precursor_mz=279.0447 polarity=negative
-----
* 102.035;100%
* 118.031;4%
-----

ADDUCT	[M-H]-
CANDIDATE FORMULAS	C12H12N2O4S (+0.7 ppm), C12H9F5O2 (-1.1 ppm), C9H13FN2O5S (-3.4 ppm); 52 CHNOPSFCl formulas within 10 ppm
FORMULA	C12H12N2O4S
SMILES	N#Cc1cccc(S(=O)(=O)N2CCCC2C(=O)O)c1
NAME	1-(3-cyanobenzenesulfonyl)pyrrolidine-2-carboxylic acid
INSTRUMENT	Bruker timsTOF Pro 2
COLLISION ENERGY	60 eV
CCS	159.6
